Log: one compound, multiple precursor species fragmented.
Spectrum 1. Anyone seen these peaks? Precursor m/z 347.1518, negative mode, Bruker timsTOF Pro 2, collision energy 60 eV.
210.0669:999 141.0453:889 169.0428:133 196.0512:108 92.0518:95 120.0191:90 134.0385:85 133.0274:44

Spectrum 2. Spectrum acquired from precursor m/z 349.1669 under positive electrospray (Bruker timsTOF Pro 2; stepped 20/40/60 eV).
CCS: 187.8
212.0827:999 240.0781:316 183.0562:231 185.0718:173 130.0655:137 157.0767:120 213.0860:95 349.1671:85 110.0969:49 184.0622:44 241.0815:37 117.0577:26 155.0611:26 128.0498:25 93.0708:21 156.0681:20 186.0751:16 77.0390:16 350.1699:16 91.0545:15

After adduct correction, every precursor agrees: 348.1591 from 347.1518 as [M-H]-; 348.1596 from 349.1669 as [M+H]+.
formula	C20H20N4O2
fragments	from the [M+H]+ precursor, 240.0781 C13H10N3O2+, 212.0827 C12H10N3O+, 185.0718 C11H9N2O+, 183.0562 C11H7N2O+, 130.0655 C9H8N+
smiles	O=C1c2cnn(-c3ccccc3)c2CN1CC(=O)N1C2C=CCC1CC2
